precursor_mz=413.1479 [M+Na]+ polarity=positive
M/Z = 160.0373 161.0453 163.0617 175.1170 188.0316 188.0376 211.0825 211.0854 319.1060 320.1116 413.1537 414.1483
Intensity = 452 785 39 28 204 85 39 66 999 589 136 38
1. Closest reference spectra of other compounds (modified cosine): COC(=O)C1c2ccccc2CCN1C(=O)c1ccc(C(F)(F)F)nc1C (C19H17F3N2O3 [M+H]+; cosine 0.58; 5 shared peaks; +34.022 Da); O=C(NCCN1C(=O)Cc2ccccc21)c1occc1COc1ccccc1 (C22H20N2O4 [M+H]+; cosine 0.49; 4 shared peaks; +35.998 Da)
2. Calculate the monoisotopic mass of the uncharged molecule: 390.1580
3. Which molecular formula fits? C23H22N2O4
4. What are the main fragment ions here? 319.1060 C17H16N2NaO3+; 161.0453 C7H8NNaO2+; 160.0373 C7H7NNaO2+
5. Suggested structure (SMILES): c12ccccc1CCCN2C(=O)CNC(=O)c1occc1COc1ccccc1
6. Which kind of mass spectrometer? Bruker timsTOF Pro 2
7. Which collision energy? 40 eV
8. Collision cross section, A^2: 194.1
